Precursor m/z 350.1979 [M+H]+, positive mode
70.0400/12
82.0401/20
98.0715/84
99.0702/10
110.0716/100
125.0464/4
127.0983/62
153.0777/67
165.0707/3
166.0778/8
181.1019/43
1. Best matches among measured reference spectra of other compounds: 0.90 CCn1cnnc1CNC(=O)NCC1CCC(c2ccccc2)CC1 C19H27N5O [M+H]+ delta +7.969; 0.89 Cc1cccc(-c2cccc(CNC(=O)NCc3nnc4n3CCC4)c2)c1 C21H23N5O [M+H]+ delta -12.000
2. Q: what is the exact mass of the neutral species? 349.1903
3. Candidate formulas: C20H23N5O (+1.0 ppm), C12H24F5N5O (+1.5 ppm), C9H26ClF2N9O (-3.1 ppm); 31 CHNOPSFCl formulas within 10 ppm
4. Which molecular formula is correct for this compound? C20H23N5O
5. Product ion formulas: 181.1019 C14H13+; 166.0778 C13H10+; 153.0777 C6H9N4O+; 127.0983 C5H11N4+; 110.0716 C5H8N3+; 98.0715 C4H8N3+; 82.0401 C3H4N3+; 70.0400 C2H4N3+
6. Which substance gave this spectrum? 3-[(4-ethyl-4H-1,2,4-triazol-3-yl)methyl]-1-({3'-methyl-[1,1'-biphenyl]-3-yl}methyl)urea
7. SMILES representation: CCn1cnnc1CNC(=O)NCc1cccc(-c2cccc(C)c2)c1
8. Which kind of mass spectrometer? Bruker timsTOF Pro 2
9. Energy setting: 40 eV
10. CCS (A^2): 183.9
